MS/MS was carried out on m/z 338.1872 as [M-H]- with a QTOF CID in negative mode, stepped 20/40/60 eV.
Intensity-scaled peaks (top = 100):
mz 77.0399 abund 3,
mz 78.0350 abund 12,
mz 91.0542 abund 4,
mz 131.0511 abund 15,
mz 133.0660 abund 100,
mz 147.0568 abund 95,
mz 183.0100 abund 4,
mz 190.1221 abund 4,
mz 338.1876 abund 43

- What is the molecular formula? C20H25N3O2
- Molecular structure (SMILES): CC(NC(=O)N1CCOC(CCc2ccccc2)C1)c1ccncc1
